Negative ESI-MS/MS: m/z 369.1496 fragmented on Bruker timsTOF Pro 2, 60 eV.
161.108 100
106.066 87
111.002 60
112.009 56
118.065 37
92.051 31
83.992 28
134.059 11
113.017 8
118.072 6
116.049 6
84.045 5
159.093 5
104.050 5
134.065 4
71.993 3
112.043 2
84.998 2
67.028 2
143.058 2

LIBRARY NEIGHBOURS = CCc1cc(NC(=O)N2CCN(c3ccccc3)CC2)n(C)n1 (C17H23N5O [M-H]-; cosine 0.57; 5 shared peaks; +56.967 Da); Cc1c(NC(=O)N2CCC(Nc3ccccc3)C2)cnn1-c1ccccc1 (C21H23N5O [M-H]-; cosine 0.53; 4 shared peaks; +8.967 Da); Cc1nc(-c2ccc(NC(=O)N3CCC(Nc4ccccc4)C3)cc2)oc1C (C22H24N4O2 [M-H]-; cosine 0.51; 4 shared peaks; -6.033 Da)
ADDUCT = [M-H]-
CANDIDATE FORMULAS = C10H23F5N6OS (-1.5 ppm), C18H22N6OS (-1.9 ppm), C14H24F2N2O7 (+4.6 ppm), C14H28Cl2N4O3 (+8.2 ppm), C10H18F4N10O (-8.8 ppm); 84 CHNOPSFCl formulas within 10 ppm
FORMULA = C18H22N6OS
SMILES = Cc1cn2nc(NCCC(=O)N3CCN(c4ccccc4)CC3)sc2n1
NAME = 3-({6-methylimidazo[2,1-b][1,3,4]thiadiazol-2-yl}amino)-1-(4-phenylpiperazin-1-yl)propan-1-one
